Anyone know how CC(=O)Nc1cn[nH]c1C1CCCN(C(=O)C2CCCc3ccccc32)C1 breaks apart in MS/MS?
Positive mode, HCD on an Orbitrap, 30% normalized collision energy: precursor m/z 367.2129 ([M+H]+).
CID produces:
strong (>30%): 209.1398 [C10H17N4O+]
medium (5-30%): 131.0853 [C10H11+] 191.1291 [C10H15N4+]
weak (<5%): 167.1290 [C8H15N4+] 325.2029 [C19H25N4O+] 367.2129 [C21H27N4O2+]
